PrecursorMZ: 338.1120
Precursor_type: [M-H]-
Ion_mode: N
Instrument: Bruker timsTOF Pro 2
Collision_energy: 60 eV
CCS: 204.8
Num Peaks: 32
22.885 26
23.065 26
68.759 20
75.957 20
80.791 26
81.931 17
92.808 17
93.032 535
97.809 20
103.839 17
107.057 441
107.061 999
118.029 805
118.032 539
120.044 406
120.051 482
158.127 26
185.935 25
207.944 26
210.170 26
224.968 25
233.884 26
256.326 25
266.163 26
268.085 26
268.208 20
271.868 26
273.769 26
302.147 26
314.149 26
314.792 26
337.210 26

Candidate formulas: C16H16F3N3O2 (-0.5 ppm), C10H22Cl2F3N5 (-3.4 ppm), C8H21ClF3N7S (-8.0 ppm); 63 CHNOPSFCl formulas within 10 ppm
What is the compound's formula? C16H16F3N3O2
Output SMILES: Cc1ncc(C(=O)NCc2ccc(OCC(F)(F)F)cc2)c(C)n1
Name: 2,4-dimethyl-N-{[4-(2,2,2-trifluoroethoxy)phenyl]methyl}pyrimidine-5-carboxamide
